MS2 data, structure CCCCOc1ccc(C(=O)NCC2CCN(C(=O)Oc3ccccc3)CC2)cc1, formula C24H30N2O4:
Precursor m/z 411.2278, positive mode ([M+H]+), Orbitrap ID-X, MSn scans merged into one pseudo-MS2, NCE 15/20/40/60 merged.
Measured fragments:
30-100%:
121.028 [C7H5O2+]; 177.091 [C11H13O2+]; 65.038 [C5H5+]
5-30%:
121.039; 111.044 [C6H7O2+]; 317.186 [C18H25N2O3+]
0-5%:
57.070 [C4H9+]; 93.033 [C6H5O+]; 411.227 [C24H31N2O4+]; 41.039 [C3H5+]
